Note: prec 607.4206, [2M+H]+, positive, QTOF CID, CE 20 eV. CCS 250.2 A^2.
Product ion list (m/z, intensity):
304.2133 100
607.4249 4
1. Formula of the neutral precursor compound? C16H25N5O
2. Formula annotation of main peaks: 304.2133 C16H26N5O+
